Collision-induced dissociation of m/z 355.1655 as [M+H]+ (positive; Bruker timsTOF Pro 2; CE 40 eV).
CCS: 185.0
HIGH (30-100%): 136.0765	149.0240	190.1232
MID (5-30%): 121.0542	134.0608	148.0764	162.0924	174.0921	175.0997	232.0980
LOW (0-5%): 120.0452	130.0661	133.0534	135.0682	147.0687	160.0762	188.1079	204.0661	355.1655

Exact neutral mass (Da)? 354.1580. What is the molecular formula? C20H22N2O4. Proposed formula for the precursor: C20H23N2O4+. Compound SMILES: COc1ccccc1N1CCC(NC(=O)c2cccc3c2OCO3)CC1.
